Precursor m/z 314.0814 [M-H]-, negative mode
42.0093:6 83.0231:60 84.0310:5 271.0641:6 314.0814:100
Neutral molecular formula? C15H14ClN5O
Which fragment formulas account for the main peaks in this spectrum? 84.0310 CH2N5-, 83.0231 CHN5-
Present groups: benzene ring; aryl chloride
Annotation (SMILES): Clc1ccc(COc2ccc(CNc3nn[nH]n3)cc2)cc1
Instrument: Orbitrap ID-X
CE: 20% (normalized)
